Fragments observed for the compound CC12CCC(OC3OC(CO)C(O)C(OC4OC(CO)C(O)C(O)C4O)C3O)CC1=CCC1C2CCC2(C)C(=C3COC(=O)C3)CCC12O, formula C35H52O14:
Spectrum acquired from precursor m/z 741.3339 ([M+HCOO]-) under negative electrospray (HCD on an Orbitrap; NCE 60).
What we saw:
>30% at m/z 59.013 [C2H3O2-],71.013 [C3H3O2-],85.029 [C4H5O2-],101.024 [C4H5O3-].
5-30% at m/z 73.029 [C3H5O2-],83.014 [C4H3O2-],89.024 [C3H5O3-],113.024 [C5H5O3-].
